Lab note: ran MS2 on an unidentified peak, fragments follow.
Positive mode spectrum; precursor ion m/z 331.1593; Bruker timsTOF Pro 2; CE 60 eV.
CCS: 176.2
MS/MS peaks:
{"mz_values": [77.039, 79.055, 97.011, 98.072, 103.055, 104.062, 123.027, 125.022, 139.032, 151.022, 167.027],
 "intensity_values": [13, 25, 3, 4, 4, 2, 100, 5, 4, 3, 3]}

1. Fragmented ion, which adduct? [M+H]+
2. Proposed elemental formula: C17H22N4OS
3. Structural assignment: Cc1nc(C)n(C2CCCN(C(=O)c3sccc3C3CC3)C2)n1
